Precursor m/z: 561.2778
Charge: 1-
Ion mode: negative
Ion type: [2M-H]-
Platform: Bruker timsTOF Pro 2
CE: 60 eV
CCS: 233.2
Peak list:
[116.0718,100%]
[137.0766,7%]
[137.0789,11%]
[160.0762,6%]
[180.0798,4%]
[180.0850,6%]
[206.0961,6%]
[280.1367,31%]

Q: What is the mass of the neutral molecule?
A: 281.1427
Q: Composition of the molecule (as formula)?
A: C15H20FNO3
Q: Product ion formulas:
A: 160.0762 C10H10NO-; 137.0766 C9H10F-; 116.0718 C5H10NO2-
Q: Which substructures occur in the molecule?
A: carboxylic acid; amide; benzene ring; aryl fluoride
Q: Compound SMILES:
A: CCC(C(=O)NC(C)C(C)C(=O)O)c1ccc(F)cc1
